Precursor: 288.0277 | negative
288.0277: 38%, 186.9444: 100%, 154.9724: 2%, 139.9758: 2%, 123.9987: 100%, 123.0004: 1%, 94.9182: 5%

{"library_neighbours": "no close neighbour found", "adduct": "[M-H]-", "formula": "C11H16NO2PS2", "class": "Benzenoids > Phenol ethers > Anisoles", "smiles": "COc1ccc(P(=S)(S)N2CCOCC2)cc1", "instrument": "Orbitrap ID-X, MSn scans merged into one pseudo-MS2", "collision_energy": "stepped or merged NCE 20/40/45/60"}
